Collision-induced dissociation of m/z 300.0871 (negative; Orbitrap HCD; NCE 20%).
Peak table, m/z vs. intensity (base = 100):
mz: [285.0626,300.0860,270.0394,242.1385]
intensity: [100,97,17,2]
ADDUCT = [M-H]-
FORMULA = C16H15NO5
PRECURSOR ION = C16H14NO5-
CLASS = Organoheterocyclic compounds > Quinolines and derivatives > Benzoquinolines
NP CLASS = Alkaloids; Anthranilic acid alkaloids
NAME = 1,5-dihydroxy-2,3-dimethoxy-10-methyl-9-acridone
SMILES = COc1cc2c(c(O)c1OC)c(=O)c1cccc(O)c1n2C
MAIN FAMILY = Rutaceae
